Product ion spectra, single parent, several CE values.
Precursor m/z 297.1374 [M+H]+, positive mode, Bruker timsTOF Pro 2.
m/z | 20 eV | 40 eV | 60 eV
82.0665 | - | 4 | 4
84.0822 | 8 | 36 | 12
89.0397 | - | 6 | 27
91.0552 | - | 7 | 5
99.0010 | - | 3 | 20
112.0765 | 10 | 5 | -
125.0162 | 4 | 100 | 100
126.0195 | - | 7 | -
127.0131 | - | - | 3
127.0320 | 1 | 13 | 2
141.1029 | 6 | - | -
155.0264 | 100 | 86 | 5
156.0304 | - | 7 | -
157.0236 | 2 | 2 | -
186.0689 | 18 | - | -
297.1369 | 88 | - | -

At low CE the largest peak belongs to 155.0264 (C8H8ClO+); by high CE, 125.0162 (C7H6Cl+) is largest.
1. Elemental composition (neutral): C15H21ClN2O2
2. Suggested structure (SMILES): COc1ccc(Cl)cc1CN(C)C(=O)C1(C)CCNC1
3. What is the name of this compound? N-[(5-chloro-2-methoxyphenyl)methyl]-N,3-dimethylpyrrolidine-3-carboxamide
